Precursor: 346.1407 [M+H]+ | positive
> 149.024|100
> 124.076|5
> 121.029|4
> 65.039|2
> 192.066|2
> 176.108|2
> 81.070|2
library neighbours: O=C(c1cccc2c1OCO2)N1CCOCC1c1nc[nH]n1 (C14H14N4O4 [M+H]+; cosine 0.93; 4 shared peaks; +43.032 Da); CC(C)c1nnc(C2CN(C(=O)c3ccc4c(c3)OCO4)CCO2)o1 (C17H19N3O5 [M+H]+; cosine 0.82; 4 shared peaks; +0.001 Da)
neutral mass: 345.1325
candidate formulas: C20H18F3NO (-1.8 ppm), C17H19N3O5 (+2.8 ppm), C13H23F3NO4P (+5.1 ppm), C14H23N3O5S (-7.0 ppm); 62 CHNOPSFCl formulas within 10 ppm
formula: C17H19N3O5
smiles: O1COc2c1cccc2C(=O)N1CCOC(c2nnc(C(C)C)o2)C1
instrument: Bruker timsTOF Pro 2
collision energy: 40 eV
ccs: 179.3
